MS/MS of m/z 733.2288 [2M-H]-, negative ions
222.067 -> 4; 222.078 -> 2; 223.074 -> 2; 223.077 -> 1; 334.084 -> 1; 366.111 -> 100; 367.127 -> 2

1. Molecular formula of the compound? C18H22ClNO5
2. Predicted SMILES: COc1ccc(Cl)cc1C1(CNC(=O)C2CC2C(=O)O)CCOCC1
3. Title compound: 2-({[4-(5-chloro-2-methoxyphenyl)oxan-4-yl]methyl}carbamoyl)cyclopropane-1-carboxylic acid
4. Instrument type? Bruker timsTOF Pro 2
5. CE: 40 eV
6. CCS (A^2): 257.3
